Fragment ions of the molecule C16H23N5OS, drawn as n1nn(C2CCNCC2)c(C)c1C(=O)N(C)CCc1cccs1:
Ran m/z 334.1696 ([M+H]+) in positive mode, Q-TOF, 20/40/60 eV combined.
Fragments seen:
82.0661/49 "C5H8N+", 84.0452/17 "C4H6NO+", 84.0816/94 "C5H10N+", 108.0814/17, 111.0272/40 "C6H7S+", 136.0765/55, 153.1393/38, 165.1031/29, 166.0689/14, 167.1188/13,
223.0904/73, 236.1515/11 "C11H18N5O+", 249.1423/13, 251.1005/78, 306.1647/13, 334.1701/100 "C16H24N5OS+"
CCS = 180.6
